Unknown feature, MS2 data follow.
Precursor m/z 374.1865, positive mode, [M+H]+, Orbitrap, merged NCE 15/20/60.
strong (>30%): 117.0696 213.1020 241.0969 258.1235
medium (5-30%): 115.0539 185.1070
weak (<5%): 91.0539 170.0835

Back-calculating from [M+H]+, 374.1865 - 1.0073 yields a neutral mass of 373.1792 Da.
5 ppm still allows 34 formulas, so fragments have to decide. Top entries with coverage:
C23H23N3O2 +0.5 ppm, 100%
C16H23N9S -1.3 ppm, 85%
C13H21F2N9O2 +1.6 ppm, 85%
C20H24FN3O3 -2.5 ppm, 100%
Equal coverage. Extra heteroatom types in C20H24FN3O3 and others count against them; C23H23N3O2 stands (+0.5 ppm, RDBE 14).
Interpretation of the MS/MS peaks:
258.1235 C14H16N3O2+, loss of C9H8
241.0969 C14H13N2O2+, loss of C9H11N
213.1020 C13H13N2O+, loss of C10H11NO
185.1070 C12H13N2+, loss of C11H11NO2
117.0696 C9H9+, loss of C14H15N3O2
115.0539 C9H7+, loss of C14H17N3O2
91.0539 C7H7+, loss of C16H17N3O2; benzyl/tropylium
Substructures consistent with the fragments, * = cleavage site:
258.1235 *NC(=O)CN1C(=O)C2CCCC2=Nc2ccccc21
241.0969 *C(=O)CN1C(=O)C2CCCC2=Nc2ccccc21
213.1020 *CN1C(=O)C2CCCC2=Nc2ccccc21
117.0696 *C1CCc2ccccc21
Match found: C23H23N3O2 / O=C(CN1C(=O)C2CCCC2=Nc2ccccc21)NC1CCc2ccccc21
